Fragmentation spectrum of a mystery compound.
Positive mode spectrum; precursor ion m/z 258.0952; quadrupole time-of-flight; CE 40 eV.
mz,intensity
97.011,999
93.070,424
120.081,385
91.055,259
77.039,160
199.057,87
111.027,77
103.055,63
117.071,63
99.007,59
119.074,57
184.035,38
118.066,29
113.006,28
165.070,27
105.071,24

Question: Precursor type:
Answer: [M+H-CH3OH]+
Question: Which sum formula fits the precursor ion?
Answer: C15H16NOS+
Question: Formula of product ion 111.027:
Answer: C6H7S+
Question: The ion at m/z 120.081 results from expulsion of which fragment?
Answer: C7H6OS
Question: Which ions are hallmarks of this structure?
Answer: 91.055 = benzyl/tropylium; 77.039 = phenyl
Question: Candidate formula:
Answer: C16H19NO2S
Question: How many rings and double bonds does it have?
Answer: 8
Question: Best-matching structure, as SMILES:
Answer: COCc1ccc(CNC(=O)CCc2cccs2)cc1
